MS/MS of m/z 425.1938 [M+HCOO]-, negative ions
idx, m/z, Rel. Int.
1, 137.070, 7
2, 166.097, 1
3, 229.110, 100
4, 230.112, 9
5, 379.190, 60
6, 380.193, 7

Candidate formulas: C20H24N6O2 (-1.3 ppm), C19H28N2O6 (+2.3 ppm), C21H33O2PS (+4.5 ppm), C9H27ClF2N10O2 (-5.0 ppm), C12H25FN8O5 (+6.3 ppm); 62 CHNOPSFCl formulas within 10 ppm. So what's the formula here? C20H24N6O2. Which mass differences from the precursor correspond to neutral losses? CH2O2 (formic acid from the adduct) to 379.190. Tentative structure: Cc1noc(C2CCCN(C(=O)NCc3ccccc3Cn3cccn3)C2)n1. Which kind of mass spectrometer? Bruker timsTOF Pro 2. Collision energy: 20 eV. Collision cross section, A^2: 207.9.
